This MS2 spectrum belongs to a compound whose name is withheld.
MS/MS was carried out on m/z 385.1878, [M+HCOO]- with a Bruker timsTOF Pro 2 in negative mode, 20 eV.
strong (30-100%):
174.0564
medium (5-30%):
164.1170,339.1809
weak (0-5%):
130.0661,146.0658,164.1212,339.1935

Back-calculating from [M+HCOO]-, 385.1878 - 44.9982 yields a neutral mass of 340.1896 Da.
We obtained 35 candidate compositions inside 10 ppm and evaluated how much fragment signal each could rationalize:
C19H24N4O2 -1.0 ppm, 97%
C14H25ClN8 +1.5 ppm, 100%
C15H20N10 +6.9 ppm, 100%
C19H24N4O2 or C15H20N10? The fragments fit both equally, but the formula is C19H24N4O2 (-1.0 ppm, RDBE 10).
MS2 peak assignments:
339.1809 C19H23N4O2-, loss of formic acid from the adduct (CH2O2)
174.0564 C10H8NO2-, loss of C10H17N3O2
Give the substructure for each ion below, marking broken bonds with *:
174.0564 *C(=O)NC1c2ccccc2CC1O
Solution: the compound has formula C19H24N4O2 and SMILES CCN(CC)c1ccc(NC(=O)NC2c3ccccc3CC2O)cn1.
